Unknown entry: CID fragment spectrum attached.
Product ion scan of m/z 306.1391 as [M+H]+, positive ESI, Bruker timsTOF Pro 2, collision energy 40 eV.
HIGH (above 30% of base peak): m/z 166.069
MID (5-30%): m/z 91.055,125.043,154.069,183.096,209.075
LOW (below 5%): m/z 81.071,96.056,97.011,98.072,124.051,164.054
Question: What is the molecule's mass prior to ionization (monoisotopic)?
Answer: 305.1310
Question: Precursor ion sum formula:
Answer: C14H20N5OS+
Question: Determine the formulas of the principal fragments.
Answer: 209.075 C10H13N2OS+, 183.096 C9H15N2S+, 166.069 C9H12NS+, 164.054 C9H10NS+, 154.069 C8H12NS+, 125.043 C7H9S+, 124.051 C5H6N3O+, 97.011 C5H5S+
Question: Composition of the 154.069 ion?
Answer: C8H12NS+
Question: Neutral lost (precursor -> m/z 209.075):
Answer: C4H7N3
Question: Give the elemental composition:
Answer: C14H19N5OS
Question: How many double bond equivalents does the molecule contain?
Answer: 8
Question: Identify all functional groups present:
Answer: urea; pyrazole; thiazole
Question: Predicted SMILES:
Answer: Cc1nc2c(s1)CCCC2CNC(=O)Nc1cnn(C)c1
Question: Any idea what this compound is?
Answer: 1-(1-methyl-1H-pyrazol-4-yl)-3-[(2-methyl-4,5,6,7-tetrahydro-1,3-benzothiazol-4-yl)methyl]urea
